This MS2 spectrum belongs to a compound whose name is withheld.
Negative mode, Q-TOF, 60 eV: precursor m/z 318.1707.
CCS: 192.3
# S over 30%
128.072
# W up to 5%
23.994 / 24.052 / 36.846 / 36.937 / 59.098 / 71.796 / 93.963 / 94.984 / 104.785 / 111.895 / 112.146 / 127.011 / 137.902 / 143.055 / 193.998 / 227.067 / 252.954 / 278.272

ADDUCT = [M-H]-
NEUTRAL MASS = 319.1784
PRECURSOR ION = C18H24NO4-
FRAGMENTS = 128.072 C6H10NO2-
FORMULA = C18H25NO4
RDBE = 7
GROUPS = carboxylic acid; amide; benzene ring; pyrrolidine
SMILES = CC(C)COc1ccc(CC(=O)N2CCC(C)(C(=O)O)C2)cc1
NAME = 3-methyl-1-{2-[4-(2-methylpropoxy)phenyl]acetyl}pyrrolidine-3-carboxylic acid
